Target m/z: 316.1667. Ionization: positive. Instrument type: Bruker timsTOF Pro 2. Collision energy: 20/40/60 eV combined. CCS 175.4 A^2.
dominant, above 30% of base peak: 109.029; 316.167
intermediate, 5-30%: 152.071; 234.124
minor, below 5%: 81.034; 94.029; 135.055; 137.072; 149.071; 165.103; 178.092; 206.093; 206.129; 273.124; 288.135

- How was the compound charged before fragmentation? [M+H]+
- Major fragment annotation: 234.124 C12H16N3O2+; 152.071 C8H10NO2+; 109.029 C6H5O2+
- What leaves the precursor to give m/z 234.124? C5H6O
- Determine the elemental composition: C17H21N3O3
- Which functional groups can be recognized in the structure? amide, aniline nitrogen, pyridine, piperazine, furan
- Top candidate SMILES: CCOc1cccc(N2CCN(C(=O)c3occc3C)CC2)n1
- Any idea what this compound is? 1-(6-ethoxypyridin-2-yl)-4-(3-methylfuran-2-carbonyl)piperazine
